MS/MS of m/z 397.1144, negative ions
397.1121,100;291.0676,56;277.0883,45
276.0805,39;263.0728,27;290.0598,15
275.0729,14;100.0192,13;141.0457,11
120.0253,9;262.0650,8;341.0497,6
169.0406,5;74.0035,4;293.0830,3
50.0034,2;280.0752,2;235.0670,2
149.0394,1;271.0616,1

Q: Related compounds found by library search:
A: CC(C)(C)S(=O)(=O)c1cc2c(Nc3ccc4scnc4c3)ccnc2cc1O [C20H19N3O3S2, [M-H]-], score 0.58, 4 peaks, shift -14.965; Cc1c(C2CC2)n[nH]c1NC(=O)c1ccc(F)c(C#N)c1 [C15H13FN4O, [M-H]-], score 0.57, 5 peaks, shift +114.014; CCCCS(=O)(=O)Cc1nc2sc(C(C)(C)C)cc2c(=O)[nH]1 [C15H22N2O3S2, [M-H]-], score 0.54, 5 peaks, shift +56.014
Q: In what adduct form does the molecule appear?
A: [M-H]-
Q: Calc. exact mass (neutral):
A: 398.1213
Q: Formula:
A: C20H19FN4O2S
Q: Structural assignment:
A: CC(C)(C)S(=O)(=O)c1ccc2nccc(Nc3n[nH]c4ccc(F)cc34)c2c1
Q: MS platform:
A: Orbitrap ID-X, MSn scans merged into one pseudo-MS2
Q: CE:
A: stepped or merged NCE 20/40/45/60
